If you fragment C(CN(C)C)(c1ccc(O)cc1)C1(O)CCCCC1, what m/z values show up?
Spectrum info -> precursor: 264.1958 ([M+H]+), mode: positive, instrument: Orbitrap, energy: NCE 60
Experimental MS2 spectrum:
'58.065' '100' C3H8N+
'81.070' '2' C6H9+
'105.070' '2' C8H9+
'107.049' '17' C7H7O+
'133.065' '6' C9H9O+
